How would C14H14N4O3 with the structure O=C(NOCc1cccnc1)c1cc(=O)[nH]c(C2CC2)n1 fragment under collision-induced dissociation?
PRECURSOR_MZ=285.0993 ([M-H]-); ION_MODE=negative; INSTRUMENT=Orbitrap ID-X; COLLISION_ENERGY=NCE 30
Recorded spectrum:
intense, 30-100%: 193.0490 [C8H7N3O3-]. moderate, 5-30%: 41.9983 [CNO-], 65.9983, 66.0347, 135.0563 [C7H7N2O-], 151.0511 [C7H7N2O2-], 163.0511 [C8H7N2O2-], 176.0464 [C8H6N3O2-]. faint, 0-5%: 132.0564 [C7H6N3-].
